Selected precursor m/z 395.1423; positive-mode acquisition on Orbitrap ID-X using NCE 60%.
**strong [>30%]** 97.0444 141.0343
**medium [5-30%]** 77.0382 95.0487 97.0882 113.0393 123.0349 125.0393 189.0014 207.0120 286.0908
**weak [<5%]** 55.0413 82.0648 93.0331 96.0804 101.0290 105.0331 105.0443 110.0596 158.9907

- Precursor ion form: [M+H]+
- Formula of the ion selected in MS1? C19H24FN2O4S+
- Peak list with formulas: 286.0908 C13H17FNO3S+, 189.0014 C7H6FO3S+, 113.0393 C6H6FO+, 97.0444 C6H6F+, 95.0487 C6H7O+
- Structurally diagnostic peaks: 77.0382 = phenyl
- Which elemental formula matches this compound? C19H23FN2O4S
- Structure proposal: c1cc(F)cc(S(=O)(=O)N2CCC(COc3ncccc3C)CC2)c1OC
